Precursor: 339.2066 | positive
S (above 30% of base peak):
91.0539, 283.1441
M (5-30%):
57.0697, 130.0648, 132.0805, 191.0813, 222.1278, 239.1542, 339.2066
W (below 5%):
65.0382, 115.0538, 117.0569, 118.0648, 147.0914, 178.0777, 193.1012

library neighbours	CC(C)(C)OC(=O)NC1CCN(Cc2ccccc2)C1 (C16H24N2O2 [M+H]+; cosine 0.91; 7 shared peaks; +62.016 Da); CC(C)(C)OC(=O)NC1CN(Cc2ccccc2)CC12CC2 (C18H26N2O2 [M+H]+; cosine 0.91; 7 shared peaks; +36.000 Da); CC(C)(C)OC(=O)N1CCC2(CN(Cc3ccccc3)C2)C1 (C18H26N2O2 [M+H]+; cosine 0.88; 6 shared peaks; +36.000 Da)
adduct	[M+H]+
candidate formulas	C21H26N2O2 (-0.3 ppm), C12H28FN6O2P (-0.6 ppm), C11H24F2N8O2 (+0.9 ppm), C18H27FN2O3 (-3.7 ppm); 13 CHNOPSFCl formulas within 5 ppm
formula	C21H26N2O2
fragments	283.1441 C17H19N2O2+; 130.0648 C9H8N+; 91.0539 C7H7+
diagnostic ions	91.0539 = benzyl/tropylium; 57.0697 = butyl cation
smiles	C(c1ccccc1)N1Cc2cccc(CNC(=O)OC(C)(C)C)c2C1
instrument	Orbitrap ID-X
collision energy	merged NCE 20/30/60
